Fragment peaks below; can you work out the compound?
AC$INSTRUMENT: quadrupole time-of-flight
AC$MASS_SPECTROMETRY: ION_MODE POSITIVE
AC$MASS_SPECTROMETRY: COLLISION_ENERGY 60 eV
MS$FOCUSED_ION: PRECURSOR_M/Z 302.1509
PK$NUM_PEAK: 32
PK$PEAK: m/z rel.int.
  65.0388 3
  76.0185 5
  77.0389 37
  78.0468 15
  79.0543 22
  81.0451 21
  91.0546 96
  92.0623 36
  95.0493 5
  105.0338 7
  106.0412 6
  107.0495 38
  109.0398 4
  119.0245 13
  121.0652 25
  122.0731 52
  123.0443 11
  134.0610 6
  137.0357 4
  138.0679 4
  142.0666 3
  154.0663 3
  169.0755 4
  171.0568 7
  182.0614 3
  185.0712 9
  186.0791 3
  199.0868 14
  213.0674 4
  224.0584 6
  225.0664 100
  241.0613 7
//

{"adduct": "[M+H]+", "formula": "C16H19N3O3", "smiles": "c1(NC(=O)NCC)ccc(Oc2ccc(C)cc2OC)nc1", "name": "3-ethyl-1-[6-(2-methoxy-4-methylphenoxy)pyridin-3-yl]urea"}
